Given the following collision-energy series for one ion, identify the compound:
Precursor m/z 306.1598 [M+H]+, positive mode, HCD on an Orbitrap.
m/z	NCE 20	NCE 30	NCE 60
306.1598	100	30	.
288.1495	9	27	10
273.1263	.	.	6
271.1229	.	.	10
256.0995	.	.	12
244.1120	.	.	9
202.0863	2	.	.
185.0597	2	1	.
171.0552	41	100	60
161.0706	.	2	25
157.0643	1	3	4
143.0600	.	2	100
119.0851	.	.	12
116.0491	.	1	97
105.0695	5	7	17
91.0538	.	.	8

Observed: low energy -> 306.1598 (C19H20N3O+) base peak; high energy -> 143.0600 (C9H7N2+) base peak.
Fragments	288.1495 C19H18N3+; 256.0995 C18H12N2+; 171.0552 C10H7N2O+; 143.0600 C9H7N2+; 119.0851 C9H11+; 116.0491 C8H6N+; 105.0695 C8H9+
Formula	C19H19N3O
Smiles	Cc1cc(C)c(NC(=O)c2cc3ccccc3nc2N)c(C)c1
